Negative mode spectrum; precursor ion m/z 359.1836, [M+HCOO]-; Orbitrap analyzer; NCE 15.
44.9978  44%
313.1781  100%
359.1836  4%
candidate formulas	C16H22N6O (-0.4 ppm), C18H25F3O (-1.1 ppm), C11H22F4N6 (+3.8 ppm), C13H28F2N2O2S (+4.6 ppm), C15H26F4O2 (-4.8 ppm); 11 CHNOPSFCl formulas within 5 ppm
formula	C16H22N6O
precursor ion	C17H23N6O3-
fragments	313.1781 C16H21N6O-
neutral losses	CH2O2 (formic acid from the adduct) to 313.1781
groups	amide, pyrazole
smiles	O=C(NCCNc1ccc(-n2cccn2)nn1)C1CCCCC1
